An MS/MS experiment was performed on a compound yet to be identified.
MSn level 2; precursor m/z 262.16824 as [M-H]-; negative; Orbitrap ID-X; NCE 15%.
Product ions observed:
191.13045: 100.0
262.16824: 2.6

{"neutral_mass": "263.1746", "precursor_ion": "C13H20N5O-", "fragments": "191.13045 C10H15N4-", "formula": "C13H21N5O", "rdbe": "6", "groups": "urea, pyrrolidine", "smiles": "CCNC(=O)N1CC(c2n[nH]c(C)n2)C(C2CC2)C1"}
